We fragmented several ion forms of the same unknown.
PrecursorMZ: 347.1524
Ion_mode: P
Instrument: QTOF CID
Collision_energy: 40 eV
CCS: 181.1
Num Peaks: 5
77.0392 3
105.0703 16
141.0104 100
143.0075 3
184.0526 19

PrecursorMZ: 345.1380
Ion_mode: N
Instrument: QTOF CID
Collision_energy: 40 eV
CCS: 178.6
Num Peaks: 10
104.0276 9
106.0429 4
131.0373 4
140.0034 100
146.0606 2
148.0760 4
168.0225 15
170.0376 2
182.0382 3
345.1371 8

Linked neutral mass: 346.1451 from 347.1524 as [M+H]+; 346.1453 from 345.1380 as [M-H]-
{"formula": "C19H23ClN2O2", "fragments": "from the [M-H]- precursor, 182.0382 C9H9ClNO-, 168.0225 C8H7ClNO-, 148.0760 C9H10NO-, 140.0034 C7H5ClO-", "smiles": "CC(c1ccccc1)N(C)C(=O)CN(C)Cc1cc(O)ccc1Cl"}
